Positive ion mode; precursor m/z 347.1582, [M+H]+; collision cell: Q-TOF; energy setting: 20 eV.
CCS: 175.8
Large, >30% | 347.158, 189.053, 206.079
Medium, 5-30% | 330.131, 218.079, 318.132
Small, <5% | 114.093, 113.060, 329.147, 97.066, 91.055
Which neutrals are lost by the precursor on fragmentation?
H3N (ammonia) to 330.131
Molecular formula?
C16H21F3N2O3
Putative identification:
4-(aminomethyl)-N-{[2-(2,2,2-trifluoroethoxy)phenyl]methyl}oxane-4-carboxamide
Molecular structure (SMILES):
NCC1(C(=O)NCc2ccccc2OCC(F)(F)F)CCOCC1
